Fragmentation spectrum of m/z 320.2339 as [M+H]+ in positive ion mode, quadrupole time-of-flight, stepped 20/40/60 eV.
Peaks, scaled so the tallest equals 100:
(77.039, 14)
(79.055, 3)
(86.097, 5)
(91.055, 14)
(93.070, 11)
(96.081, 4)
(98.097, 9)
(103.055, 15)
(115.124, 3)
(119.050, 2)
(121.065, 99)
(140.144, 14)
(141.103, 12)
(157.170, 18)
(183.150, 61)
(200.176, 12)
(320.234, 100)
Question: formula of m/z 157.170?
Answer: C9H21N2+
Question: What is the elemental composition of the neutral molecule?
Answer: C18H29N3O2
Question: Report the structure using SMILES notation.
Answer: C1C(CNC(=O)NC2CCCc3occc32)CCCN1C(C)C
